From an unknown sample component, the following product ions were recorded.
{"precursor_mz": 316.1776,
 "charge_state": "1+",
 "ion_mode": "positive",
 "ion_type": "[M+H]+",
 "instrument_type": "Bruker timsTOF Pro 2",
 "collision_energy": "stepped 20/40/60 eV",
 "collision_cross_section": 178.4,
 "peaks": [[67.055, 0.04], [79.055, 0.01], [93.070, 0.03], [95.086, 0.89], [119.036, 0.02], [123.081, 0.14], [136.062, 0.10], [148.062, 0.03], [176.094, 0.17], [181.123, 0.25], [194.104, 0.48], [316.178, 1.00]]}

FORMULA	C16H21N5O2
SMILES	Nc1ncnc2c1ncn2CCCOC(=O)C1CC2CCC1C2
